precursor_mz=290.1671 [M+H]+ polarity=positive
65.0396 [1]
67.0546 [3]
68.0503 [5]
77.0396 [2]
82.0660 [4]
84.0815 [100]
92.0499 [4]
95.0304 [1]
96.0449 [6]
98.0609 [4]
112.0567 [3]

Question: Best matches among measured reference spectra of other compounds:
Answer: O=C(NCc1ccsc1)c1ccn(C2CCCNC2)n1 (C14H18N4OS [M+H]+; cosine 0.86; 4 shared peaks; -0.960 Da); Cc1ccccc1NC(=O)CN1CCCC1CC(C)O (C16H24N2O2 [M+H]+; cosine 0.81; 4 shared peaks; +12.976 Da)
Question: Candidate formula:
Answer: C16H20FN3O
Question: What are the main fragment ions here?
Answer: 112.0567 C6H7FN+, 98.0609 C5H8NO+, 96.0449 C5H6NO+, 92.0499 C6H6N+, 84.0815 C5H10N+, 82.0660 C5H8N+, 68.0503 C4H6N+, 67.0546 C5H7+
Question: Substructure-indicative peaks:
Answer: 84.0815 = tetrahydropyridinium (piperidine type)
Question: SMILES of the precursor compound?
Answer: N#CCCCC(=O)N1CCC(Nc2ccccc2F)CC1
Question: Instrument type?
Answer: Bruker timsTOF Pro 2
Question: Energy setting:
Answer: 60 eV
Question: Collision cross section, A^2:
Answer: 163.1
